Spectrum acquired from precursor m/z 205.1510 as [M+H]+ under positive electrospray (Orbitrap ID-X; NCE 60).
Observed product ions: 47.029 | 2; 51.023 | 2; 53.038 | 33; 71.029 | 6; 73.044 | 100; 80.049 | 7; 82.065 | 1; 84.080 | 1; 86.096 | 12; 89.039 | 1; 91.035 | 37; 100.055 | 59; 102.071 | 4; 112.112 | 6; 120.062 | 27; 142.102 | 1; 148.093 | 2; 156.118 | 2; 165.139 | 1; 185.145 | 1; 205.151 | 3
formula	C10H18F2N2
groups	secondary amine, tertiary amine, piperidine
smiles	FC1(F)CNCCC1N1CCCCC1
name	3',3'-Difluoro-1,4'-bipiperidine
